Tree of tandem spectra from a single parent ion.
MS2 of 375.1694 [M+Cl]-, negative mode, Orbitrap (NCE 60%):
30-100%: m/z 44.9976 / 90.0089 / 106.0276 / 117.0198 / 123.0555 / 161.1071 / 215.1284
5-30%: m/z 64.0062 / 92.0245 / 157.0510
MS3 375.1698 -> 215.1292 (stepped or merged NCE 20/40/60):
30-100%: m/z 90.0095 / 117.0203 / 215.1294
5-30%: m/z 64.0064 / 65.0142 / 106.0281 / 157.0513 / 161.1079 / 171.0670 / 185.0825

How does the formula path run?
C18H24ClN6O- -(C6H9ClN2O)-> C12H15N4-
- State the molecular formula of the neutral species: C18H24N6O
- Any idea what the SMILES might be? CCCC(CCC)C(=O)Nc1c(C#N)cnn1-c1nc(C)cc(C)n1
